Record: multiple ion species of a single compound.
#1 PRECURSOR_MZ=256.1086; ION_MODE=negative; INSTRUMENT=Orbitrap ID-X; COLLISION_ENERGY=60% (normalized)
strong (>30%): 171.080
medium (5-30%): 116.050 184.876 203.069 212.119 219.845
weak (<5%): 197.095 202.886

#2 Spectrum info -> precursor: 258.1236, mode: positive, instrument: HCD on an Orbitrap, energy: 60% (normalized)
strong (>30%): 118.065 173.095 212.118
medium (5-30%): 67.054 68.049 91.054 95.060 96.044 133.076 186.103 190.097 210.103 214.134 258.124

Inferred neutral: 257.1159 from 256.1086 as [M-H]-; 257.1163 from 258.1236 as [M+H]+
{"formula": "C14H15N3O2", "fragments": "from the [M-H]- precursor, 212.119 C13H14N3-, 171.080 C10H9N3-", "smiles": "Cc1cccc(-c2nnc3n2CC(C(=O)O)CC3)c1"}
